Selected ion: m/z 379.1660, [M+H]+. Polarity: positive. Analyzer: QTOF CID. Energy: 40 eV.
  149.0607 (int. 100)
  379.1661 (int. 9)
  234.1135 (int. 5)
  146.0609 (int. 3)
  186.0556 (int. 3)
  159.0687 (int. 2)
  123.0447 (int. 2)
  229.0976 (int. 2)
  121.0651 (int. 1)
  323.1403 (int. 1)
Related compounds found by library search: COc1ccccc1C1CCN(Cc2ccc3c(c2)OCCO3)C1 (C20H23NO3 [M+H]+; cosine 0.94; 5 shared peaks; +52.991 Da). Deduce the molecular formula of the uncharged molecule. C22H22N2O4. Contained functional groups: amide, benzene ring, pyridine. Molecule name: N-[(2,3-dihydro-1,4-benzodioxin-6-yl)methyl]-N-ethyl-2-(4-oxo-1,4-dihydroquinolin-1-yl)acetamide. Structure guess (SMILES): CCN(Cc1ccc2c(c1)OCCO2)C(=O)Cn1ccc(=O)c2ccccc21.
